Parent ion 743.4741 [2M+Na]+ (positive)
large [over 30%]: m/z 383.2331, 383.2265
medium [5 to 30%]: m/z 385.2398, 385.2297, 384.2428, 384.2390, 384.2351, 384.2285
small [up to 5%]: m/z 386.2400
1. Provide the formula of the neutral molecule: C21H32N2O3
2. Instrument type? Bruker timsTOF Pro 2
3. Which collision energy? 20 eV
4. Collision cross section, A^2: 278.2
